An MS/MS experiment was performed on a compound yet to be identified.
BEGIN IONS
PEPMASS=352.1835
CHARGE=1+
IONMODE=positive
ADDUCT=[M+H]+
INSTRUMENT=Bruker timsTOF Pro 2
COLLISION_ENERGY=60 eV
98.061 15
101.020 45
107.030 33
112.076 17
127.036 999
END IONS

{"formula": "C18H23F2N3O2", "smiles": "O=C1CCCC(C(=O)NC2CCCN(Cc3ccc(F)cc3F)C2)N1", "name": "(2R)-N-[(3S)-1-[(2,4-difluorophenyl)methyl]piperidin-3-yl]-6-oxopiperidine-2-carboxamide"}
